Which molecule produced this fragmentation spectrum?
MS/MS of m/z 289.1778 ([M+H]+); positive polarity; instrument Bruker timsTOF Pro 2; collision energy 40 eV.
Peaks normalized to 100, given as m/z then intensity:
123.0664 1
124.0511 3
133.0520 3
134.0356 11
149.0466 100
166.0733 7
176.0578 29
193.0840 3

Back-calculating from [M+H]+, 289.1778 - 1.0073 yields a neutral mass of 288.1705 Da.
With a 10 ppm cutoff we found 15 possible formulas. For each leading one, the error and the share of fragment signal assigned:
C14H20N6O +2.3 ppm, 99%
C14H28N2S2 +3.9 ppm, 70%
C19H22F2 +5.4 ppm, 2%
The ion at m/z 134.0356 discriminates the candidates: C14H20N6O gives C6H4N3O+, while C14H28N2S2 offers no subformula.
Chosen: C14H20N6O. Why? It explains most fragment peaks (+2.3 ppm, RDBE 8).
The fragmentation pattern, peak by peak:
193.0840 C7H9N6O+, loss of C7H12
176.0578 C7H6N5O+, loss of C7H15N
134.0356 C6H4N3O+, loss of C8H17N3
124.0511 C5H6N3O+, loss of C9H15N3
Structure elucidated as CC(C)C1(CNC(=O)c2cnn(C)c2-n2cnnc2)CC1; its formula is C14H20N6O.
